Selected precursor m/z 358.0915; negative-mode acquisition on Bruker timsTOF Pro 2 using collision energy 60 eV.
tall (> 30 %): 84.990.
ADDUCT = [M-H]-
NEUTRAL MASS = 359.0981
CANDIDATE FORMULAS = C13H26ClNO4S2 (-1.1 ppm), C16H16F3NO5 (+2.0 ppm), C12H21ClF2N3O3P (+3.0 ppm), C12H24ClFN3O2PS (-3.2 ppm), C22H14FNO3 (+8.4 ppm); 97 CHNOPSFCl formulas within 10 ppm
FORMULA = C16H16F3NO5
PRECURSOR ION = C16H15F3NO5-
FRAGMENTS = 84.990 CF3O-
SMILES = O=C(O)C1COCCN1C(=O)C1CC1c1ccccc1OC(F)(F)F
